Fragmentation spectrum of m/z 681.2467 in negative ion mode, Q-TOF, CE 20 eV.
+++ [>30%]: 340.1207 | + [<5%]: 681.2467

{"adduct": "[2M-H]-", "neutral_mass": "341.1263", "formula": "C19H19NO5"}
